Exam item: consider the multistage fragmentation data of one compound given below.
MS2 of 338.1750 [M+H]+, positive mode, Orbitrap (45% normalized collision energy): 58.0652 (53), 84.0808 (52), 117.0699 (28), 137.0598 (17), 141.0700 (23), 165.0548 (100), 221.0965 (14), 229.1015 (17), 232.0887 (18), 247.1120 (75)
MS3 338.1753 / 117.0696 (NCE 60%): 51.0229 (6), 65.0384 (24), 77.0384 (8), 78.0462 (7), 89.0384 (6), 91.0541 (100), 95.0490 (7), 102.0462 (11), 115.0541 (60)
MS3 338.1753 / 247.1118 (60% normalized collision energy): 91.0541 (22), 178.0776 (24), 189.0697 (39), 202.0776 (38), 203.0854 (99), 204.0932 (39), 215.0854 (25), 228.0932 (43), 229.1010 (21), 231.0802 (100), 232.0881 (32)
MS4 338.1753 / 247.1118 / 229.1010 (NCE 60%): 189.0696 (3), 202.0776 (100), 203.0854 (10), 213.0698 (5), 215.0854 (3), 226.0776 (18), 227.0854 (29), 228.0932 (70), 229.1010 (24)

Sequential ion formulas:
C21H24NO3+, minus C12H15NO3 gives C9H9+
C21H24NO3+, minus C3H9NO2 gives C18H15O+, minus H2O gives C18H13+
Q: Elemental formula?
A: C21H23NO3
Q: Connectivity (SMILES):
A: c1cccc2c1C(=CCCN(C)C)c1cc(CC(=O)O)ccc1OC2
Q: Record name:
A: Olopatadine
